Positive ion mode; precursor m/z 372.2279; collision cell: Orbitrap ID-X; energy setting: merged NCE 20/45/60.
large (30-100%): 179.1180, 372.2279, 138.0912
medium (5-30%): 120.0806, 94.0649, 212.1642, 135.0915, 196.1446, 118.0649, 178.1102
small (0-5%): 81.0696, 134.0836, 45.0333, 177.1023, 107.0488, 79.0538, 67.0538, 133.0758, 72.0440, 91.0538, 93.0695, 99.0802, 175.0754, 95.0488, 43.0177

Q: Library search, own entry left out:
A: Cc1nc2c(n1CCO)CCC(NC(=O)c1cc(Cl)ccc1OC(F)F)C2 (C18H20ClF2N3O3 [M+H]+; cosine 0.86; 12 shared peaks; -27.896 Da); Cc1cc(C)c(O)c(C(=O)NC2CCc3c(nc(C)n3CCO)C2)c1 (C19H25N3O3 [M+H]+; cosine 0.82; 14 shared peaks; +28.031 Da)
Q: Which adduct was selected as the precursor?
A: [M+H]+
Q: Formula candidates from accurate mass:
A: C21H29N3O3 (-0.7 ppm), C16H30ClN7O (+1.6 ppm), C15H35Cl2N5O (-3.3 ppm), C18H30FN3O4 (-3.8 ppm); 19 CHNOPSFCl formulas within 5 ppm
Q: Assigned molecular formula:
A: C21H29N3O3
Q: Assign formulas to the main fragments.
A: 179.1180 C10H15N2O+, 138.0912 C8H12NO+, 135.0915 C8H11N2+, 120.0806 C8H10N+, 94.0649 C6H8N+
Q: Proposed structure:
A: Cc1nc2c(n1CCO)CCC(NC(=O)Cc1cccc(OC(C)C)c1)C2
